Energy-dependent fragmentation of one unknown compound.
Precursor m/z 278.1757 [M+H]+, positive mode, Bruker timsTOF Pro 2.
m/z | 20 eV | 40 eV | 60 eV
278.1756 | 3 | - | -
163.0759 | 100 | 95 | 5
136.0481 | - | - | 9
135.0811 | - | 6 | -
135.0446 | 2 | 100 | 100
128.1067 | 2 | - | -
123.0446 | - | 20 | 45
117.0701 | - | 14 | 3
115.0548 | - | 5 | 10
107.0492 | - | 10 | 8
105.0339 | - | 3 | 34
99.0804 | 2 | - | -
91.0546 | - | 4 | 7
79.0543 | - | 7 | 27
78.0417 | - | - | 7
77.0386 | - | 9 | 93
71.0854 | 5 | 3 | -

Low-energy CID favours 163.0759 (C10H11O2+), whereas high-energy CID favours 135.0446 (C8H7O2+).
Composition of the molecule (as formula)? C16H23NO3
2D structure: CCC(C)(C)C(=O)NCc1ccc2c(c1)OCCCO2
